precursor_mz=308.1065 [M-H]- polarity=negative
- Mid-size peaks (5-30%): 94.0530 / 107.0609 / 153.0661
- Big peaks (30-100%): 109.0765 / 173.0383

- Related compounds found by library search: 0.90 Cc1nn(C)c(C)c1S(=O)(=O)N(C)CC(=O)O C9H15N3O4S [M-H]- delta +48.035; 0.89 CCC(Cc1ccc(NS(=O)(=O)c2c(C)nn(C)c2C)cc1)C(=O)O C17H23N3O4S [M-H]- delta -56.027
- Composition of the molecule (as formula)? C14H19N3O3S
- Major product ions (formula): 173.0383 C6H9N2O2S-, 109.0765 C6H9N2-, 107.0609 C6H7N2-
- Can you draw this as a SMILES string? Cn1nc(C)c(S(=O)(=O)Nc2cc(CC)ccc2O)c1C
- Instrument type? Orbitrap ID-X
- Which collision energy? 60% (normalized)
